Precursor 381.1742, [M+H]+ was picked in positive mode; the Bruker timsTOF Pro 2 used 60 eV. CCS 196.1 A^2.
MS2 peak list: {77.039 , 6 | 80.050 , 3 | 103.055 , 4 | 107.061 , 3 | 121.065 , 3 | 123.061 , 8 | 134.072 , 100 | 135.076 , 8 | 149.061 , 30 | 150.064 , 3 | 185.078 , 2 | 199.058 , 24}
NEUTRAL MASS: 380.1660
PRECURSOR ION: C18H23F2N4O3+
FRAGMENTS: 199.058 C10H9F2O2+; 134.072 C7H8N3+; 77.039 C6H5+
FORMULA: C18H22F2N4O3
GROUPS: amide, methoxy, benzene ring
SMILES: COCc1nc2n(n1)CC(NC(=O)c1cc(C)c(OC(F)F)c(C)c1)CC2
